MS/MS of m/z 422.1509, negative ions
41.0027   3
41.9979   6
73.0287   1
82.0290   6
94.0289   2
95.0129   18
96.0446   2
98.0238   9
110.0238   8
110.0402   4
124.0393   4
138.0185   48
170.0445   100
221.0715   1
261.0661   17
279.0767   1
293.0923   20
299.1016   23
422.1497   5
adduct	[M-H]-
candidate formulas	C18H31ClNO6P (+1.0 ppm), C18H25N5O5S (+1.3 ppm), C17H27ClFN3O6 (+2.2 ppm), C23H22FN3O4 (-3.0 ppm), C19H26FN5OS2 (+4.5 ppm); 87 CHNOPSFCl formulas within 5 ppm
formula	C23H22FN3O4
diagnostic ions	41.9979 = cyanate
class	Peptidomimetics / Hybrid peptides
groups	ester, amide, lactam, methoxy, benzene ring, indole, aryl fluoride
smiles	COC(=O)C(Cc1c[nH]c2ccccc12)NC(=O)C1CC(=O)N(c2ccccc2F)C1
name	EiM08-09419
instrument	Orbitrap ID-X
collision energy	stepped or merged NCE 15/20/60
